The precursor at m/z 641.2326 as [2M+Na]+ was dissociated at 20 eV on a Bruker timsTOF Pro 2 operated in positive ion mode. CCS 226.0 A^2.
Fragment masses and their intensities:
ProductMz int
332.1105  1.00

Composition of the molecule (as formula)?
C15H19NO6
Determine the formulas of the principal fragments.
332.1105 C15H19NNaO6+
